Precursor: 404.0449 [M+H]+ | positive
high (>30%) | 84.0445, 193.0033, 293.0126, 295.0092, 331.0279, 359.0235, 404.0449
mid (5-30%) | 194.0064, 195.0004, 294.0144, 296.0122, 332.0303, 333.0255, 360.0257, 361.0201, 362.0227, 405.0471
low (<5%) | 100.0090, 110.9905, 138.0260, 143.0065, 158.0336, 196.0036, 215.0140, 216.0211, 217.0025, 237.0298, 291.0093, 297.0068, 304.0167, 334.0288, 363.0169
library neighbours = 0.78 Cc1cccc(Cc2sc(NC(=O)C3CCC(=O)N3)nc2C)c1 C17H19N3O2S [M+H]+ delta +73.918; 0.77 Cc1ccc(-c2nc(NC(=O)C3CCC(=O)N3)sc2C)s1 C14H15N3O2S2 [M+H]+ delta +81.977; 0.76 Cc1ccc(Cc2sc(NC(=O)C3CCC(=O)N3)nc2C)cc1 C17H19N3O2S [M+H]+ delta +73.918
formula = C16H13ClF3N3O2S
fragments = 359.0235 C15H11ClF3N2OS+, 293.0126 C11H9ClF3N2S+, 193.0033 C8H5ClF3+
groups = amide; lactam; benzene ring; thiazole; trifluoromethyl; aryl chloride
smiles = O=C1CCC(C(=O)Nc2ncc(Cc3cc(C(F)(F)F)ccc3Cl)s2)N1
instrument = Bruker timsTOF Pro 2
collision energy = stepped 20/40/60 eV
ccs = 194.3
